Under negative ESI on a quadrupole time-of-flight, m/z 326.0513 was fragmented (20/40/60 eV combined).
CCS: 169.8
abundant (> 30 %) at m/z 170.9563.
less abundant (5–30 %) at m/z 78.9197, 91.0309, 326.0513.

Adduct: [M-H]-
Formula: C13H18BrN3O2
Precursor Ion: C13H17BrN3O2-
Fragments: 170.9563 C5H4BrN2-, 91.0309 C5H3N2-, 78.9197 Br-
Rdbe: 6
Groups: urea, pyridine, aryl bromide
Smiles: CC1(C)CC(NC(=O)Nc2ccncc2Br)CCO1
